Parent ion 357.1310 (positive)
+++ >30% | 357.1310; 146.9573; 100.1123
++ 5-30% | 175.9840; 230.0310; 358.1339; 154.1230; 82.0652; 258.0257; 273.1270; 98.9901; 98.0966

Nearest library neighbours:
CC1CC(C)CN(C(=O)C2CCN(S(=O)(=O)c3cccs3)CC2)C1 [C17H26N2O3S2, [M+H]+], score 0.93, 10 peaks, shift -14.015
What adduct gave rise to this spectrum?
[M+H]+
Write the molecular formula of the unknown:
C16H24N2O3S2
Which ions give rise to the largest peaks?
175.9840 C5H6NO2S2+; 146.9573 C4H3O2S2+; 100.1123 C6H14N+
Proposed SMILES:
O=C(C1CCN(S(=O)(=O)c2cccs2)CC1)N1CCCCCC1
Which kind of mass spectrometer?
Bruker timsTOF Pro 2
Collision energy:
stepped 20/40/60 eV
Collision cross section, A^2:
179.7
